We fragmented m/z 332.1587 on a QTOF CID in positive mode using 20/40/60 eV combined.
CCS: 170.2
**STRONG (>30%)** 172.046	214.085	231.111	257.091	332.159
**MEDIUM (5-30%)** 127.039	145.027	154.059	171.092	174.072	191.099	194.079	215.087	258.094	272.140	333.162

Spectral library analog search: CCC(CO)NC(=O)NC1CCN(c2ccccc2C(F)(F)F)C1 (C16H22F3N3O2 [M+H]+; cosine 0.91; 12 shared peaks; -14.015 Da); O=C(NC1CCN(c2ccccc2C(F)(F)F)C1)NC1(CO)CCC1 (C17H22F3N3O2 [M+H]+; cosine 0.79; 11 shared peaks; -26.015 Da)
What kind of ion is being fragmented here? [M+H]+
Possible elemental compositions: C8H20F3N9S (-0.1 ppm), C15H20F3N3O2 (+2.0 ppm), C17H21N3O4 (-5.4 ppm), C13H19F6N3 (+9.4 ppm); 43 CHNOPSFCl formulas within 10 ppm
Elemental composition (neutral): C15H20F3N3O2
SMILES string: CC(O)CNC(=O)NC1CCN(c2ccccc2C(F)(F)F)C1
